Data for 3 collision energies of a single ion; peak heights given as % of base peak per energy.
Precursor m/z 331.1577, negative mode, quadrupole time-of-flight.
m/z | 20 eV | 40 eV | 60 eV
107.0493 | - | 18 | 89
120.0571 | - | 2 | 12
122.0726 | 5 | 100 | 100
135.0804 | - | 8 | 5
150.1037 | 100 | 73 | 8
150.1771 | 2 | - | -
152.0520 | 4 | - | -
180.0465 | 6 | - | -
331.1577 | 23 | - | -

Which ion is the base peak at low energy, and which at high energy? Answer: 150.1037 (C8H12N3-) and 122.0726 (C6H8N3-), respectively.
ADDUCT: [M-H]-
FRAGMENTS: 150.1037 C8H12N3-; 122.0726 C6H8N3-; 120.0571 C6H6N3-; 107.0493 C7H7O-
FORMULA: C17H21FN4O2
SMILES: COc1cc(F)cc(CNC(=O)Nc2cc(C3CCC3)nn2C)c1
NAME: 3-(3-cyclobutyl-1-methyl-1H-pyrazol-5-yl)-1-[(3-fluoro-5-methoxyphenyl)methyl]urea
